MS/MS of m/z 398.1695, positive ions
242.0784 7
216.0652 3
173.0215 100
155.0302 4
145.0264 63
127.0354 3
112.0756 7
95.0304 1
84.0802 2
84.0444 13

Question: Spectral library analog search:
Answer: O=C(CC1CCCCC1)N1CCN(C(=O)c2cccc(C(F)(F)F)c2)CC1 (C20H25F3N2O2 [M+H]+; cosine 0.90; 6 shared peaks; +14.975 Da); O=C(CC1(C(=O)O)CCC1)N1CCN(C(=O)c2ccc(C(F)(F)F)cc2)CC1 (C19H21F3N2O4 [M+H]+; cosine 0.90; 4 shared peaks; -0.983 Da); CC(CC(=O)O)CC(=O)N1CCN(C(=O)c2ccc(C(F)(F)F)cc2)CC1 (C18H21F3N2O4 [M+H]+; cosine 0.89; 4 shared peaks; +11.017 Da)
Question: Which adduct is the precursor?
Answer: [M+H]+
Question: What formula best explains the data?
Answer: C19H22F3N3O3
Question: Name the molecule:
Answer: 1-ethyl-4-{4-[3-(trifluoromethyl)benzoyl]piperazine-1-carbonyl}pyrrolidin-2-one
Question: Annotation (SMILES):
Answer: C1CN(C(=O)C2CC(=O)N(CC)C2)CCN1C(=O)c1cccc(C(F)(F)F)c1
Question: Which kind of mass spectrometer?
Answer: Bruker timsTOF Pro 2
Question: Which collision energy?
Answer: 60 eV
Question: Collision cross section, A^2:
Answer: 178.8
